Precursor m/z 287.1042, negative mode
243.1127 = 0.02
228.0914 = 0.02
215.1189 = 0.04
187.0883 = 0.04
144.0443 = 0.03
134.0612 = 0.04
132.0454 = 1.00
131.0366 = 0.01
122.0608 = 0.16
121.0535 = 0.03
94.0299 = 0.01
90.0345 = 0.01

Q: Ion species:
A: [M-H]-
Q: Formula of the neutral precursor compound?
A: C15H16N2O4
Q: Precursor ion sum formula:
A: C15H15N2O4-
Q: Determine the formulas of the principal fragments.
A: 215.1189 C13H15N2O-; 187.0883 C11H11N2O-; 134.0612 C8H8NO-; 132.0454 C8H6NO-; 122.0608 C7H8NO-
Q: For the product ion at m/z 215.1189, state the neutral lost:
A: C2O3
Q: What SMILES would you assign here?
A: c12cc(C(=O)N3CCCCC3C(=O)O)oc1ccc(C)n2
Q: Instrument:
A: Bruker timsTOF Pro 2
Q: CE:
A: 40 eV
Q: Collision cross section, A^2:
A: 235.1
